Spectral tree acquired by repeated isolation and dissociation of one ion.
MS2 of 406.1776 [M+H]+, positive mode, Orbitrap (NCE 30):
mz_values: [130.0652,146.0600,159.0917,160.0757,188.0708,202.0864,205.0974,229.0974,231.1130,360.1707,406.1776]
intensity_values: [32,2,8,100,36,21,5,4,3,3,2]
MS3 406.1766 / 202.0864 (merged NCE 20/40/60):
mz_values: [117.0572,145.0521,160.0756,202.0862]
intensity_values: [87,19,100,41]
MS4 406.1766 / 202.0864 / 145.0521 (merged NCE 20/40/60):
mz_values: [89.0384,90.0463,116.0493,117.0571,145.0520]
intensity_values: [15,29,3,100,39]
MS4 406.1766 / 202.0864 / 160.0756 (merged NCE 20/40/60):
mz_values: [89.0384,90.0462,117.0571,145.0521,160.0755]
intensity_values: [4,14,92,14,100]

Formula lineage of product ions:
C23H24N3O4+, minus C11H12N2O2 gives C12H12NO2+, minus C3H5O gives C9H7NO+
C23H24N3O4+, minus C11H12N2O2 gives C12H12NO2+, minus C2H2O gives C10H10NO+
formula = C23H23N3O4
class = Organic acids and derivatives > Carboxylic acids and derivatives
smiles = C(=O)(O)C(Cc1c[nH]c2ccccc12)NC(=O)CCn1ccc2cc(OC)ccc21
